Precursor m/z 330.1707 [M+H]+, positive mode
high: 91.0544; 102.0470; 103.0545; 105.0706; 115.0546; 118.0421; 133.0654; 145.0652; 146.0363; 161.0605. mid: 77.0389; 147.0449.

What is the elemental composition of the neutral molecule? C19H23NO4. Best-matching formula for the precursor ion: C19H24NO4+. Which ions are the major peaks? 161.0605 C10H9O2+, 146.0363 C9H6O2+, 118.0421 C8H6O+, 115.0546 C9H7+, 102.0470 C8H6+. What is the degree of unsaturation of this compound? 9. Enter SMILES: C1CC1CN(CCC)C(=O)Cc1cc(=O)oc2cc(OC)ccc12. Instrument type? Bruker timsTOF Pro 2. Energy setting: 60 eV. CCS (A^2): 183.4.
